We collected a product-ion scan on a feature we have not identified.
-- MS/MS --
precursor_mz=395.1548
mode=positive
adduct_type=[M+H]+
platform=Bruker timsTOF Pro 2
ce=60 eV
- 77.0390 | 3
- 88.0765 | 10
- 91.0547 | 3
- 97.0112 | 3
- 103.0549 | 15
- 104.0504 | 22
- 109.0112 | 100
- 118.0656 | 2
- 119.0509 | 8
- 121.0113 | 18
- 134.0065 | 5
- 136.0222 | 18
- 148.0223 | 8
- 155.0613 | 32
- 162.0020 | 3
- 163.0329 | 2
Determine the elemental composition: C21H22N4O2S. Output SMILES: Cc1ccc(-c2nc(C#N)c(NCC(c3cccs3)N3CCOCC3)o2)cc1.
